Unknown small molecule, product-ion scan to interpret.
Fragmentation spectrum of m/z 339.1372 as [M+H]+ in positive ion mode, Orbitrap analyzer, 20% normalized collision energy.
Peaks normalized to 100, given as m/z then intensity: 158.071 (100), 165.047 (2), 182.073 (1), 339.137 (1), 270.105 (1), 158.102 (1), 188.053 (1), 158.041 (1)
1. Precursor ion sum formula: C19H20ClN4+
2. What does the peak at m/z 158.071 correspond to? C9H8N3+
3. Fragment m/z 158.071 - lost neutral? C10H12ClN
4. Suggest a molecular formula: C19H19ClN4
5. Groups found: secondary amine, benzene ring, aryl chloride
6. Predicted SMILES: Clc1cccc(C2(CNC(c3ccccc3)c3ncn[nH]3)CC2)c1
